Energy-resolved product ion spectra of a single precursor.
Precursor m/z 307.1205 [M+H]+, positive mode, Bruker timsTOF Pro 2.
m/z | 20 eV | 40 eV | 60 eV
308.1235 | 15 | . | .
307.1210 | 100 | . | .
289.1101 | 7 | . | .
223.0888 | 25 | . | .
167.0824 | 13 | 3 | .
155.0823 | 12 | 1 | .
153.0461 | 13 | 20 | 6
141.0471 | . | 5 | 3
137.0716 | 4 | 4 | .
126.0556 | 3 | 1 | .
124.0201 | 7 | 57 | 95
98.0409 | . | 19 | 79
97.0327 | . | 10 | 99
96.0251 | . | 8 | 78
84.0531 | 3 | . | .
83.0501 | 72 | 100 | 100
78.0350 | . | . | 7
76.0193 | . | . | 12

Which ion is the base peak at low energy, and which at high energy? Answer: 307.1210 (C14H16FN4O3+) and 83.0501 (C5H7O+), respectively.
formula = C14H15FN4O3
smiles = Cc1noc(C2OCCC2CNC(=O)c2ccncc2F)n1
name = 3-fluoro-N-{[(2S,3S)-2-(3-methyl-1,2,4-oxadiazol-5-yl)oxolan-3-yl]methyl}pyridine-4-carboxamide
